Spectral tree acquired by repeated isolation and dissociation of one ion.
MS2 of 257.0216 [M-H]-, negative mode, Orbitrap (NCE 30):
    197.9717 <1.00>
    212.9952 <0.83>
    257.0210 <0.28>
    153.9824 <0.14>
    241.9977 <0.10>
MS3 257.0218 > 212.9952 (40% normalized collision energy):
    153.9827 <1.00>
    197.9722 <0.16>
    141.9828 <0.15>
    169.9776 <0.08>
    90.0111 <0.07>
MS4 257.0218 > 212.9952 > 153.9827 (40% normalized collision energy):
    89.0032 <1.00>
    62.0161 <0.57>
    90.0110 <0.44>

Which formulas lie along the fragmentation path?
C11H10ClO5- -(C2H4O)-> C9H6ClO4- -(C2H3O2)-> C7H3ClO2-
{"formula": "C11H11ClO5", "smiles": "C1(=O)OC(C)C(O)c2cc(OC)c(Cl)c(O)c21", "name": "4-hydroxy-6-methoxy-7-chloromellein"}
